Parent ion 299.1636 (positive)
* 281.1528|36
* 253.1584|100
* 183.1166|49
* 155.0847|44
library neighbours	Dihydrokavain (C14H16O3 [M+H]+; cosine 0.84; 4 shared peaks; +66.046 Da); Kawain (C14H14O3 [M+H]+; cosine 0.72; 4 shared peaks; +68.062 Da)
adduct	[M+H-H2O]+
candidate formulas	C19H24O4 (-1.8 ppm), C10H26FN4O4P (-2.2 ppm), C12H24N6O2S (-4.0 ppm), C10H18F2N10 (-4.8 ppm); 15 CHNOPSFCl formulas within 5 ppm
formula	C19H24O4
neutral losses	H2O (water) to 281.1528, CH2O2 (formic acid (or H2O + CO)) to 253.1584
class	Dicarboxylic acids and derivatives
name	11a-Hydroxy-4,4,9-trimethyl-9-vinyl-1,2,3,4,9,10,11,11a-octahydrodibenzo[c,e]oxepine-5,7-dione
smiles	C1(=O)OC(=O)C2=CC(C)(C=C)CCC2(O)C2=C1C(C)(C)CCC2
instrument	Orbitrap ID-X
collision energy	NCE 30
